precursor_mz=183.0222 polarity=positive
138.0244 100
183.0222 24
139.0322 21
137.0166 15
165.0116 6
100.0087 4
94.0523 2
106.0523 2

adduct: [M+H]+
formula: C7H6N2O2S
fragments: 165.0116 C7H5N2OS+; 139.0322 C6H7N2S+; 138.0244 C6H6N2S+; 137.0166 C6H5N2S+
rdbe: 6
groups: carboxylic acid, imidazole, thiazole
smiles: O=C(O)Cc1csc2nccn12
instrument: Orbitrap ID-X
collision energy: NCE 45
